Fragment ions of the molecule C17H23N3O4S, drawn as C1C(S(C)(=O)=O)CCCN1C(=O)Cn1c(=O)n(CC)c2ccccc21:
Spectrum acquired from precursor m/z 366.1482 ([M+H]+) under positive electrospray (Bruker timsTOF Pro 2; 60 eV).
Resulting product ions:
119.061/100; 175.087/91; 147.056/53; 147.092/10; 92.050/5; 132.069/2
